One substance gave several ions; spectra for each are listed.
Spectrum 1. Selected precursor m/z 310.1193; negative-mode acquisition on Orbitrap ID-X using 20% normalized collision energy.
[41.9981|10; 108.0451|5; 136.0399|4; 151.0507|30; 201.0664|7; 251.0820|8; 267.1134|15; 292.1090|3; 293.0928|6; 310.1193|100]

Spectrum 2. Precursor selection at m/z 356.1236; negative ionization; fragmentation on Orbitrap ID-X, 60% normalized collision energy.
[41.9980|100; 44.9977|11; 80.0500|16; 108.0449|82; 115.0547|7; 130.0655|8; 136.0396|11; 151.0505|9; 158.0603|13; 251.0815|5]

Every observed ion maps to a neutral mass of 311.1266 from 310.1193 as [M-H]-, 311.1254 from 356.1236 as [M+HCOO]-.
Formula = C17H17N3O3
Fragments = from the [M+HCOO]- precursor, 158.0603 C10H8NO-; 136.0396 C7H6NO2-; 108.0449 C6H6NO-; 80.0500 C5H6N-; 41.9980 CNO-
Name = (3S)-2-(2-hydroxy-6-methylpyridine-4-carbonyl)-1,2,3,4-tetrahydroisoquinoline-3-carboxamide
Smiles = Cc1cc(C(=O)N2Cc3ccccc3CC2C(N)=O)cc(=O)[nH]1
